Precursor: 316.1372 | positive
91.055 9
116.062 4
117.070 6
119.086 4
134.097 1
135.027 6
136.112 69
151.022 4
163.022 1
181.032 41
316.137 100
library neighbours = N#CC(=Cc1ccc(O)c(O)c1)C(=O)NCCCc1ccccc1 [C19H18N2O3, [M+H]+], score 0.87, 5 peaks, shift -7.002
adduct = [M+H]+
neutral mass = 315.1293
formula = C18H21NO2S
precursor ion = C18H22NO2S+
fragments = 181.032 C9H9O2S+, 151.022 C8H7OS+, 136.112 C9H14N+, 135.027 C8H7S+, 119.086 C9H11+, 117.070 C9H9+, 116.062 C9H8+, 91.055 C7H7+
smiles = S1(=O)(=O)CCC(NCCCc2ccccc2)c2ccccc21
name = 4-[(3-phenylpropyl)amino]-3,4-dihydro-2H-1lambda6-benzothiopyran-1,1-dione
instrument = Bruker timsTOF Pro 2
collision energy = 20 eV
ccs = 169.1
